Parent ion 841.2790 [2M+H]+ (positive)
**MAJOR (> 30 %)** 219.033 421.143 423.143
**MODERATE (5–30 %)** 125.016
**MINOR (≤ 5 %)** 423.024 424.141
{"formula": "C23H21ClN4O2", "rdbe": "15", "groups": "amide; benzene ring; piperidine; pyrazole; aryl chloride", "name": "2-(1-{1-[(2-chlorophenyl)methyl]-1H-pyrazole-4-carbonyl}piperidin-4-yl)-1,3-benzoxazole", "smiles": "O=C(c1cnn(Cc2ccccc2Cl)c1)N1CCC(c2nc3ccccc3o2)CC1", "instrument": "Bruker timsTOF Pro 2", "collision_energy": "stepped 20/40/60 eV", "ccs": "275.2"}
